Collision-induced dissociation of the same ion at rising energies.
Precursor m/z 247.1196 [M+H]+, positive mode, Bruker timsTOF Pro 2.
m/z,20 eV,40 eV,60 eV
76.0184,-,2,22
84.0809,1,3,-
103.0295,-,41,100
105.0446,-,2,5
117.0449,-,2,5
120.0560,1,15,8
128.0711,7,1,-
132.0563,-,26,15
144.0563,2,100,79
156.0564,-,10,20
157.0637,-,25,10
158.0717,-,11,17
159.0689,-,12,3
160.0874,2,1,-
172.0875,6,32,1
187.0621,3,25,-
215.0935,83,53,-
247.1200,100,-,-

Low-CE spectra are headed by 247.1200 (C12H15N4O2+); high-CE spectra are headed by 103.0295 (C6H3N2+).
Product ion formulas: 215.0935 C11H11N4O+, 187.0621 C9H7N4O+, 172.0875 C10H10N3+, 159.0689 C8H7N4+, 158.0717 C9H8N3+, 156.0564 C9H6N3+, 144.0563 C8H6N3+, 132.0563 C7H6N3+. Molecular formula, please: C12H14N4O2. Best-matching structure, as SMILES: c1nc(NC2CCN(C(=O)OC)C2)ccc1C#N.
